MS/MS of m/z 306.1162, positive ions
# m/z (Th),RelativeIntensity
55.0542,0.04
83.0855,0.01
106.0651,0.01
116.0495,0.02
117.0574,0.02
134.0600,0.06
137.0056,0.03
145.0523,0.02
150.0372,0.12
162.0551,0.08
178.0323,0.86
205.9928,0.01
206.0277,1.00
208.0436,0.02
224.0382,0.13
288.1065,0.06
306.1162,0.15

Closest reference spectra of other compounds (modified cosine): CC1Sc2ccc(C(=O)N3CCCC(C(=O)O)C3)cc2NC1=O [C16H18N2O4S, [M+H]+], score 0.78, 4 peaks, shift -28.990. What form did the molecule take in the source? [M+H]+. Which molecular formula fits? C16H19NO3S. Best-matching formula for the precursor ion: C16H20NO3S+. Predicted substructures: benzene ring; pyridine. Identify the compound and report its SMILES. c1(O)c([S+]([O-])C2CCCCC2)c(=O)n(C)c2ccccc12. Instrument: Orbitrap ID-X. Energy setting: stepped or merged NCE 15/20/60.
